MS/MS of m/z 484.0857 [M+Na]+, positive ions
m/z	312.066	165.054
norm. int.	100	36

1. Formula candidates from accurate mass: C22H23NO6S2 (-0.4 ppm), C18H20ClN9S2 (-1.5 ppm), C21H13F2N9S (-3.9 ppm), C15H28NO9PS2 (+4.7 ppm); 174 CHNOPSFCl formulas within 5 ppm
2. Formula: C22H23NO6S2
3. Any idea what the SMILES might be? COc1ccc(S(=O)(=O)C(CNC(=O)c2cccc(OC)c2OC)c2cccs2)cc1
4. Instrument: Orbitrap ID-X
5. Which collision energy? NCE 30%
